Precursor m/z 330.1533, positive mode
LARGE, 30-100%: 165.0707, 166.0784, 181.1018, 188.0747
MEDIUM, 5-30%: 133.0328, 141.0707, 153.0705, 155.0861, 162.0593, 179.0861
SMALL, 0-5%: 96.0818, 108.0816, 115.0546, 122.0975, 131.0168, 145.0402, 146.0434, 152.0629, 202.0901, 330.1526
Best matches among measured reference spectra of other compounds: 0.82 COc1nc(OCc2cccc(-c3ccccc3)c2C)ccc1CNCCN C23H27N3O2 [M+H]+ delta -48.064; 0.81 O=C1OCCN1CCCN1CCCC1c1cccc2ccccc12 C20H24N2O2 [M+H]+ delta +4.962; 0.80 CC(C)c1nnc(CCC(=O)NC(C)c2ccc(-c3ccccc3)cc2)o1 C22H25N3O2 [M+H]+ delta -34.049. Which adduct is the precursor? [M+H]+. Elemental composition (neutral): C19H23NO2S. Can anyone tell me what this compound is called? 3-{[2-(naphthalen-1-yl)pyrrolidin-1-yl]methyl}-1lambda6-thiolane-1,1-dione. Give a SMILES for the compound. O=S1(=O)CCC(CN2CCCC2c2cccc3ccccc23)C1. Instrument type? Bruker timsTOF Pro 2. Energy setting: 40 eV. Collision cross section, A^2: 173.1.
